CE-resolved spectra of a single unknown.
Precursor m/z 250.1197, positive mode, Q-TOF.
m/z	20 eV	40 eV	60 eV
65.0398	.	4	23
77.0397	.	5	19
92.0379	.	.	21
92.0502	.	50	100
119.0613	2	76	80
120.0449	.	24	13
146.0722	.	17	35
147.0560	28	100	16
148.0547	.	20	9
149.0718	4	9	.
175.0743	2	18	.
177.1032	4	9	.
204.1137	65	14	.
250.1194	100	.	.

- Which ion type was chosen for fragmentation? [M+H]+
- Annotate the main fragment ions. 204.1137 C11H14N3O+; 147.0560 C8H7N2O+; 146.0722 C8H8N3+; 119.0613 C7H7N2+; 92.0379 C5H4N2+
- Formula: C12H15N3O3
- Annotated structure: O=C(O)C(CC)NC(=O)c1cncnc1C1CC1
